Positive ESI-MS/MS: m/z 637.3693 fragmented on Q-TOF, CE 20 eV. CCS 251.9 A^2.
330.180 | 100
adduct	[2M+Na]+
formula	C16H25N3O3
